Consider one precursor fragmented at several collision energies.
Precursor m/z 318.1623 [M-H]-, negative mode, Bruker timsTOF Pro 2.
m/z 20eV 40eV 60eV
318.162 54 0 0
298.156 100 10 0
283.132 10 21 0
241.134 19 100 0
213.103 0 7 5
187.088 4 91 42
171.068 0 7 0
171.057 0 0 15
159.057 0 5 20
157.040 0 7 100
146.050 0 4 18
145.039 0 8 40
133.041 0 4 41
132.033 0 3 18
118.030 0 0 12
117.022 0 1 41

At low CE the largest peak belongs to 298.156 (C17H20N3O2-); by high CE, 157.040 (C9H5N2O-) is largest.
Chemical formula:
C17H22FN3O2
Name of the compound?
N-[2-fluoro-6-(pyrrolidin-1-yl)phenyl]-1-methyl-6-oxopiperidine-2-carboxamide
Putative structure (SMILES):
CN1C(=O)CCCC1C(=O)Nc1c(F)cccc1N1CCCC1
